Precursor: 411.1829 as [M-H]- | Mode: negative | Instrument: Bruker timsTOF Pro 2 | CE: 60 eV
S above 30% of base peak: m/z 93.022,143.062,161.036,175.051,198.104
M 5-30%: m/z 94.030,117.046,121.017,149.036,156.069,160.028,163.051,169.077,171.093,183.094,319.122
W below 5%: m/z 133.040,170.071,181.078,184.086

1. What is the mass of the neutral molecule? 412.1899
2. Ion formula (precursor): C25H23N4O2-
3. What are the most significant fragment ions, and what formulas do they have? 319.122 C18H15N4O2-, 198.104 C12H12N3-, 183.094 C12H11N2-, 175.051 C9H7N2O2-, 171.093 C11H11N2-, 161.036 C8H5N2O2-, 160.028 C8H4N2O2-, 143.062 C9H7N2-
4. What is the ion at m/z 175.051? C9H7N2O2-
5. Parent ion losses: C7H8 (toluene) to 319.122
6. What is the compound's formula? C25H24N4O2
7. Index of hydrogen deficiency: 16
8. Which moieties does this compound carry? amide; benzene ring; pyridine; piperidine; imidazole
9. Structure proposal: O=C(c1ccc(OCc2ccccc2)nc1)N1CCC(c2nc3ccccc3[nH]2)CC1
